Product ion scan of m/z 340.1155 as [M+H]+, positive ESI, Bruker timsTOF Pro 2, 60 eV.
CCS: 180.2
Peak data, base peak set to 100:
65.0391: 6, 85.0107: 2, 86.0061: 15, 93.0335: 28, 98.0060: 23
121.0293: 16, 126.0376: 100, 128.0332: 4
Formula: C15H21N3O2S2
Groups: aniline nitrogen, sulfonamide, benzene ring, thiazole
Name: 3-(dimethylamino)-4-methyl-N-[2-(1,3-thiazol-2-yl)propan-2-yl]benzene-1-sulfonamide
Smiles: Cc1ccc(S(=O)(=O)NC(C)(C)c2nccs2)cc1N(C)C
